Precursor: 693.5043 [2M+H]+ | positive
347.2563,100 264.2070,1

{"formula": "C18H30N6O", "smiles": "CC1CCC(NC(=O)C23CCCN(CC2)C3)CN1Cc1cnnn1C", "instrument": "Bruker timsTOF Pro 2", "collision_energy": "40 eV", "ccs": "258.4"}
